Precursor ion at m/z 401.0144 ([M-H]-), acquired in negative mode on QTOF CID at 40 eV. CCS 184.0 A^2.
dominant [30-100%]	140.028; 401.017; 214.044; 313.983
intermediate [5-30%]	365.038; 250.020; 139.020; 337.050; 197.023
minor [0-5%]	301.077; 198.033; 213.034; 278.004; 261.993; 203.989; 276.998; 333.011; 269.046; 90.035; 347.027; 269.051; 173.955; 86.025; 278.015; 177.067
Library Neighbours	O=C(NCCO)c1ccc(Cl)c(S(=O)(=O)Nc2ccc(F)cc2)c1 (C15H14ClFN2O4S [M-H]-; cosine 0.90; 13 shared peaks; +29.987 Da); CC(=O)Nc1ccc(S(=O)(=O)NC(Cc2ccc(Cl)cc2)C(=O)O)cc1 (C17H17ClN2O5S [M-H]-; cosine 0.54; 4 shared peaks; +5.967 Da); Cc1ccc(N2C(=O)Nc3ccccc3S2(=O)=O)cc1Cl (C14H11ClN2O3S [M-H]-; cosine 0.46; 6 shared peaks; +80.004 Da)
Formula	C16H16Cl2N2O4S
Fragments	365.038 C16H14ClN2O4S-; 313.983 C13H10Cl2NO2S-; 198.033 C9H9ClNO2-; 140.028 C7H7ClN-
Groups	amide, alcohol, aniline nitrogen, sulfonamide, benzene ring, aryl chloride
Smiles	Cc1ccc(NS(=O)(=O)c2cc(C(=O)NCCO)ccc2Cl)cc1Cl
